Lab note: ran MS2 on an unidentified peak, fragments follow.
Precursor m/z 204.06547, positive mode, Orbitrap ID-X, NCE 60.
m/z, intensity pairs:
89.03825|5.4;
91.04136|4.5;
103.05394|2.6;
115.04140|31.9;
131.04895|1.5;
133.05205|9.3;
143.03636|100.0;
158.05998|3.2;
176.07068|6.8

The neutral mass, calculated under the [M+H]+ assumption, is 204.06547 - 1.0073 = 203.0582 Da.
Only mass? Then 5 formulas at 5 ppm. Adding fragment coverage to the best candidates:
C11H9NO3 -0.2 ppm, 100%
C9H11F2NS +0.8 ppm, 8%
C6H10ClN5O +4.0 ppm, 70%
C6H12F3NOS -4.8 ppm, 4%
C5H10N5O2P +4.8 ppm, 91%
Evidence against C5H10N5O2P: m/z 176.07068 is matched only by C10H10NO2+ from C11H9NO3.
Final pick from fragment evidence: C11H9NO3, at -0.2 ppm, RDBE 8.
With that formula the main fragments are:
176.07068 C10H10NO2+, loss of carbon monoxide (CO)
158.05998 C10H8NO+, loss of formic acid (or H2O + CO) (CH2O2)
143.03636 C9H5NO+, loss of C2H5O2
115.04140 C8H5N+, loss of C3H5O3
Candidate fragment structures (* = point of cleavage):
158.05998 *c1cc2ccccc2c(OC)n1
143.03636 *Oc1nc(*)cc2ccccc12
The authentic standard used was 1-methoxyisoquinoline-3-carboxylic acid, C11H9NO3, SMILES COc1nc(C(=O)O)cc2ccccc12.
